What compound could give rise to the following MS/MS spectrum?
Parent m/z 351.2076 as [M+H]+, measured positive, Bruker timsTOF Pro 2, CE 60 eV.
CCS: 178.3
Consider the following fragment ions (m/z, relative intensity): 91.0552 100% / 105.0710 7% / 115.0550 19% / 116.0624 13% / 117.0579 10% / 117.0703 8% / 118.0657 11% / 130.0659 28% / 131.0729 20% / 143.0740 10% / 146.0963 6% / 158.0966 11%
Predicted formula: C22H26N2O2. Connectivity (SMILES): CC(Cc1ccccc1)CN1CCc2c(cccc2N2CCOC2=O)C1.
